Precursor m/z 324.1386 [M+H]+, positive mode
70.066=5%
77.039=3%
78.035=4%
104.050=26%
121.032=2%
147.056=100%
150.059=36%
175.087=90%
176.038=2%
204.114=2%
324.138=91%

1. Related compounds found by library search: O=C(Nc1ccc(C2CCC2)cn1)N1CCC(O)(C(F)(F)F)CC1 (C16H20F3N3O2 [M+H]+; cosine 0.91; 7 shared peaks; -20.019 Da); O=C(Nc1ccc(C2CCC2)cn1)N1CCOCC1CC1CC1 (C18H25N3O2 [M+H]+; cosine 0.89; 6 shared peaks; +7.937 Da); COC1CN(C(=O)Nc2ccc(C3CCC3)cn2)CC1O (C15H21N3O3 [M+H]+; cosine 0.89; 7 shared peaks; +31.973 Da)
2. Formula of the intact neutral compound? C15H21N3O3S
3. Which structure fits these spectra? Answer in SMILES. S(C)(=O)(=O)C1CCN(C(=O)Nc2ccc(C3CCC3)cn2)C1
4. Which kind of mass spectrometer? Bruker timsTOF Pro 2
5. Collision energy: stepped 20/40/60 eV
6. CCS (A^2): 179.0
